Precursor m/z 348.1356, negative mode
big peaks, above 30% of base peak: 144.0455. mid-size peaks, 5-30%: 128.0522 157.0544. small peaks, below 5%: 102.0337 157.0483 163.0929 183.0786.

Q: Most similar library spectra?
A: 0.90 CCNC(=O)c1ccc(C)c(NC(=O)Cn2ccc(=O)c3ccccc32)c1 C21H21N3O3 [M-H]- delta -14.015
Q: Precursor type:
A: [M-H]-
Q: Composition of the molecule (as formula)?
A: C20H19N3O3
Q: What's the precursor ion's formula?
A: C20H18N3O3-
Q: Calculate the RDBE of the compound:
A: 13
Q: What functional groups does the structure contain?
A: amide, benzene ring, pyridine
Q: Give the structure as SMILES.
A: CN(C)C(=O)c1cccc(NC(=O)Cn2ccc(=O)c3ccccc32)c1
Q: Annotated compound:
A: N,N-dimethyl-3-[2-(4-oxo-1,4-dihydroquinolin-1-yl)acetamido]benzamide
Q: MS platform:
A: Bruker timsTOF Pro 2
Q: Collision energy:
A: 60 eV
Q: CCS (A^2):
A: 199.6
